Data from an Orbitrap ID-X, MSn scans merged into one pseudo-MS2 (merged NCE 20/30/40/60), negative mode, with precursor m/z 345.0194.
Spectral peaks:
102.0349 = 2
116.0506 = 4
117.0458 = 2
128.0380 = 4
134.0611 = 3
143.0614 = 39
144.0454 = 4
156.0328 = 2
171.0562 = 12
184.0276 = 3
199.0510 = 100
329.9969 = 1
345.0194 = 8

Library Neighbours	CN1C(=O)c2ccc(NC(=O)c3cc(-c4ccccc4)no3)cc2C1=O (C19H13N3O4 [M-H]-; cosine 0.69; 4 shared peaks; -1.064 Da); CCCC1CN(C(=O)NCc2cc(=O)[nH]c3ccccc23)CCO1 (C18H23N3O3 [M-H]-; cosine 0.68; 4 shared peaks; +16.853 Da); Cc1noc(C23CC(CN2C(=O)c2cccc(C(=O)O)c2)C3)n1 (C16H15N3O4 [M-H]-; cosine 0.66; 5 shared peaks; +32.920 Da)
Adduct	[M-H]-
Neutral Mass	346.0276
Candidate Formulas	C17H12Cl2N2O2 (-2.6 ppm), C10H11ClN6O4S (+4.6 ppm), C16H8F6S (+4.6 ppm); 70 CHNOPSFCl formulas within 5 ppm
Formula	C17H12Cl2N2O2
Fragments	199.0510 C11H7N2O2-, 171.0562 C10H7N2O-, 143.0614 C9H7N2-
Groups	ketone, benzene ring, aryl chloride
Smiles	Cc1nc2ccccc2nc1OCC(=O)c1ccc(Cl)c(Cl)c1
